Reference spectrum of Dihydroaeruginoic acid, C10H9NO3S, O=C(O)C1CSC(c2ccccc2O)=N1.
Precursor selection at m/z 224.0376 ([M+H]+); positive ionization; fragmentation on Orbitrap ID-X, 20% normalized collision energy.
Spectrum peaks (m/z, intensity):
SMALL PEAKS: 58.995 [C2H3S+], 86.990 [C3H3OS+], 105.000 [C3H5O2S+]. BIG PEAKS: 120.044 [C7H6NO+], 178.032 [C9H8NOS+], 224.037 [C10H10NO3S+].
